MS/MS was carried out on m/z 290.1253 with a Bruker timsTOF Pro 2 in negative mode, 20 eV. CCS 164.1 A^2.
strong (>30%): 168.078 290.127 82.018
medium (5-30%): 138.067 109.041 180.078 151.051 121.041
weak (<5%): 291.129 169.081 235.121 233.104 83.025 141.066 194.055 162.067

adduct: [M-H]-
precursor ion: C13H16N5O3-
fragments: 180.078 C8H10N3O2-; 168.078 C7H10N3O2-; 151.051 C7H7N2O2-; 138.067 C6H8N3O-; 109.041 C5H5N2O-
formula: C13H17N5O3
rdbe: 8
groups: amide, pyrazole
smiles: Cn1ccc(CC(=O)NC2COCC2Oc2cn[nH]c2)n1
